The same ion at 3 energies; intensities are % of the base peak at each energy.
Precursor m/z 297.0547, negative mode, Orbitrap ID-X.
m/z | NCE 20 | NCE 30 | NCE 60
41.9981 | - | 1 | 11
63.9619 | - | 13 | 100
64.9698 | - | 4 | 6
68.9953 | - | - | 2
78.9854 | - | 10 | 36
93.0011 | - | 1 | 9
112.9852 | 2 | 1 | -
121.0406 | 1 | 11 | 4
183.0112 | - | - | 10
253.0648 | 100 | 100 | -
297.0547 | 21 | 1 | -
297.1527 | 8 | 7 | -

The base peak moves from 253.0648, C11H13N2O3S-, at the lowest energy to 63.9619, O2S-, at the highest.
1. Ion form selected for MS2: [M-H]-
2. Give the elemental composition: C12H14N2O5S
3. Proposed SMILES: O=C(NC1CCCS(=O)(=O)C1)c1ccc(C(=O)O)nc1
